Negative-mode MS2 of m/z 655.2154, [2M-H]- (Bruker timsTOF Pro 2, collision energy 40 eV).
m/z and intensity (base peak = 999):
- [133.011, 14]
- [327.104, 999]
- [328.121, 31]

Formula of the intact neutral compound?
C15H16N6OS
Structure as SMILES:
O=C(c1cc2ccccc2s1)N1CCN(Cc2nnn[nH]2)CC1
